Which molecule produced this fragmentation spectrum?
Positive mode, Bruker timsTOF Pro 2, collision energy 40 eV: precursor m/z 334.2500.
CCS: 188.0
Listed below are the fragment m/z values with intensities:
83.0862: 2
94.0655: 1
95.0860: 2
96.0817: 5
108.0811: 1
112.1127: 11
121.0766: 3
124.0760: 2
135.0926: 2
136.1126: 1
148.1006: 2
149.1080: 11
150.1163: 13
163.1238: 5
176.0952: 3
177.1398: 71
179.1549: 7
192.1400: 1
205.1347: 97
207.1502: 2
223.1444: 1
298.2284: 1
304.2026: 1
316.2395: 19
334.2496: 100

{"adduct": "[M+H]+", "precursor_ion": "C19H32N3O2+", "neutral_losses": "H2O (water) to 316.2395", "formula": "C19H31N3O2", "rdbe": "6", "groups": "amide, alcohol, pyrimidine", "smiles": "CC1(O)CCCN(C(=O)Cc2c(C)nc(C(C)CC)nc2C)CC1", "name": "2-[2-(butan-2-yl)-4,6-dimethylpyrimidin-5-yl]-1-(4-hydroxy-4-methylazepan-1-yl)ethan-1-one"}
